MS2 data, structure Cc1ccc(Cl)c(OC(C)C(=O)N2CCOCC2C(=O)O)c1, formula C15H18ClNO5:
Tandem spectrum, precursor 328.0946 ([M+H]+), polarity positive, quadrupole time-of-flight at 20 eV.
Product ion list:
(86.061 9)
(112.076 4)
(132.066 33)
(158.081 14)
(169.042 100)
(186.076 9)
(282.089 25)
(328.095 22)
